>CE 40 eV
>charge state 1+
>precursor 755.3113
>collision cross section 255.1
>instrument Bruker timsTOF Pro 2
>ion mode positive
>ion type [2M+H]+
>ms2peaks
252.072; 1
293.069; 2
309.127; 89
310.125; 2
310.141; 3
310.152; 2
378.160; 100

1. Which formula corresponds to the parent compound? C17H23N5O3S
2. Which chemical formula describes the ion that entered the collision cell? C34H47N10O6S2+
